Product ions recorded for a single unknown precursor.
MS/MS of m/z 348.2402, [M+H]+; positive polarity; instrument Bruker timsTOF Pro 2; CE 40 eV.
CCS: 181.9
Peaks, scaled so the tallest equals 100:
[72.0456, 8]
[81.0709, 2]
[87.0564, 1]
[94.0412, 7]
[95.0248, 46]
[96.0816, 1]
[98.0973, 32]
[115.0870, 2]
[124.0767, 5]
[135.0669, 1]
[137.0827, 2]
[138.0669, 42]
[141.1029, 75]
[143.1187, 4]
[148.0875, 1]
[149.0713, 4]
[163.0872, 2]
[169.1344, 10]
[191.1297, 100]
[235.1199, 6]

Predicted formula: C18H29N5O2
What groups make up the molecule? amide; urea; piperazine; pyrazole
Write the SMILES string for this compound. CN(C)C(=O)N1CCN(C(=O)c2ccnn2C2CCCC2)C(C)(C)C1
